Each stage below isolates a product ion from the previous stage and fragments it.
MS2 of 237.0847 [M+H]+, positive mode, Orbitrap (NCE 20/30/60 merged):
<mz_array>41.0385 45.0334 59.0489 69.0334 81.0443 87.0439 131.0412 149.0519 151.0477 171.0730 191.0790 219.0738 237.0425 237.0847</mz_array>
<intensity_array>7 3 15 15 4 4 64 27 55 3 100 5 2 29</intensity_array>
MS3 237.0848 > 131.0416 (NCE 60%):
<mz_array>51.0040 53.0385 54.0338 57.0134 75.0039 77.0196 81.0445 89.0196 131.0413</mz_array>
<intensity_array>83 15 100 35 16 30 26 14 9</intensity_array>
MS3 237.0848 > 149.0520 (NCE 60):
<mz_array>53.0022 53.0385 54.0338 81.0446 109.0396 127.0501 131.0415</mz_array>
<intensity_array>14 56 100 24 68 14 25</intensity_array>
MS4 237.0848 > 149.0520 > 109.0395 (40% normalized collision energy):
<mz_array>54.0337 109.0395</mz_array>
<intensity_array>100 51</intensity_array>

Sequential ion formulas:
C9H12F3N2O2+ -(C4H7FO2)-> C5H5F2N2+
1. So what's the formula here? C9H11F3N2O2
2. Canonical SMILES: Cc1cn(C(C)(C)C(=O)O)nc1C(F)(F)F
